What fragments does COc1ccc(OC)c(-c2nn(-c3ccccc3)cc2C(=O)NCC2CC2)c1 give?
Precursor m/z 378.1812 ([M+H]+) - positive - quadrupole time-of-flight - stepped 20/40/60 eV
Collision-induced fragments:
intense: [277.0622; 292.0859; 307.1094 [C18H15N2O3+]; 378.1818 [C22H24N3O3+]]
moderate: [249.0677 [C15H9N2O2+]; 251.0827 [C15H11N2O2+]]
CCS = 198.3
